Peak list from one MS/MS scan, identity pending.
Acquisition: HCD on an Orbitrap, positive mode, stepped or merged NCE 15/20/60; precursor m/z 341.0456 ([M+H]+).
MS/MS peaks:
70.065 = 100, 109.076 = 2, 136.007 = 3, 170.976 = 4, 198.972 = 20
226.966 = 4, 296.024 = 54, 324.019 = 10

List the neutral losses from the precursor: H3N (ammonia) to 324.019, CH3NO (formamide (or NH3 + CO)) to 296.024. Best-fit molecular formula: C15H14Cl2N2O3. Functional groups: amide; benzene ring; pyrrolidine; furan; aryl chloride. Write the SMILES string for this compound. NC(=O)C1CCCN1C(=O)Cc1coc2c(Cl)c(Cl)ccc12. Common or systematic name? (2S)-1-[2-(6,7-dichloro-1-benzofuran-3-yl)acetyl]pyrrolidine-2-carboxamide.
